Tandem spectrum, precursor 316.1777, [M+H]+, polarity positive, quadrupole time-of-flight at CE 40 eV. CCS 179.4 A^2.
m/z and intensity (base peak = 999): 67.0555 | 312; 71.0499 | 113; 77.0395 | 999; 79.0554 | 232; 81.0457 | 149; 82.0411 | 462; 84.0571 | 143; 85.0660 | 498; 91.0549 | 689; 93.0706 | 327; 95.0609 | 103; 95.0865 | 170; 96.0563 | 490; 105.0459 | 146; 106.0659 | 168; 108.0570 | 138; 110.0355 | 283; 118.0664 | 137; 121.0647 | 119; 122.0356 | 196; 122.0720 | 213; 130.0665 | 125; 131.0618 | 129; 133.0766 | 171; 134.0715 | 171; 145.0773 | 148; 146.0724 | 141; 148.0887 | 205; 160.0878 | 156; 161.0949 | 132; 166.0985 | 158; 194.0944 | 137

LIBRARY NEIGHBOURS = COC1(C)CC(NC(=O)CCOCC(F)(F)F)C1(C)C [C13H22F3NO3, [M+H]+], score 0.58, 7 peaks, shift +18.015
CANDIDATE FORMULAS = C11H24F3N5S (-0.1 ppm), C16H21N5O2 (+2.9 ppm), C9H26FN7S2 (+9.2 ppm), C13H22F5N3 (-9.4 ppm); 24 CHNOPSFCl formulas within 10 ppm
FORMULA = C16H21N5O2
GROUPS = amide; pyrazole; alkyne
SMILES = C#CCCC1(CCC(=O)Nc2cnn(CC3CCCO3)c2)N=N1
